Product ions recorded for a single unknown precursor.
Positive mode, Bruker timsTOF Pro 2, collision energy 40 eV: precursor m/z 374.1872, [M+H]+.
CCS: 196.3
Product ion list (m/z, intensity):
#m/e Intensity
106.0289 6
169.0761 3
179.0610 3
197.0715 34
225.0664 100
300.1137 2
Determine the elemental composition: C23H23N3O2. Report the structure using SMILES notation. CCCCN(C(=O)c1cccc(NC(=O)c2ccncc2)c1)c1ccccc1.
